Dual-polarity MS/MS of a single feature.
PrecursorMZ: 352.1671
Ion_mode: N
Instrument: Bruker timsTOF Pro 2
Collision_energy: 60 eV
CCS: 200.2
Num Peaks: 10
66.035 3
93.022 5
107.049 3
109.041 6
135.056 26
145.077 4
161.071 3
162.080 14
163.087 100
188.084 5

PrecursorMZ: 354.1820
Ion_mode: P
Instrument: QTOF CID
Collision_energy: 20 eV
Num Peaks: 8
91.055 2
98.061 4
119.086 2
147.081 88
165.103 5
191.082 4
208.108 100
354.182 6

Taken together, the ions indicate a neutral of 353.1744 from 352.1671 as [M-H]-; 353.1747 from 354.1820 as [M+H]+.
FORMULA: C20H23N3O3
FRAGMENTS: from the [M+H]+ precursor, 208.108 C10H14N3O2+; 191.082 C10H11N2O2+; 165.103 C9H13N2O+; 147.081 C10H11O+; 98.061 C5H8NO+
SMILES: O=C(NC1CCCOc2ccccc21)c1c[nH]c(C(=O)N2CCCC2)c1
NAME: 5-(pyrrolidine-1-carbonyl)-N-(2,3,4,5-tetrahydro-1-benzoxepin-5-yl)-1H-pyrrole-3-carboxamide
